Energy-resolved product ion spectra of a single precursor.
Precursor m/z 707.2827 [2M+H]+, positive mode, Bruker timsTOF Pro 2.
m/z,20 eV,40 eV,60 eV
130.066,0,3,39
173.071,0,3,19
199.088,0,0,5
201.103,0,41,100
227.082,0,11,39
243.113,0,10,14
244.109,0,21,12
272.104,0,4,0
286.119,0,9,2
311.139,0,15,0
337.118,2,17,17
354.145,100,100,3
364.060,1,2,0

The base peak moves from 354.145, C19H20N3O4+, at the lowest energy to 201.103, C12H13N2O+, at the highest.
What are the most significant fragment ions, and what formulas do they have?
354.145 C19H20N3O4+, 337.118 C19H17N2O4+, 311.139 C18H19N2O3+, 244.109 C13H14N3O2+, 243.113 C14H15N2O2+, 227.082 C13H11N2O2+, 201.103 C12H13N2O+, 173.071 C10H9N2O+
Molecular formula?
C19H19N3O4
Give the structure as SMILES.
NC(=O)c1cn(CC(=O)N2CCOCC2c2ccco2)c2ccccc12
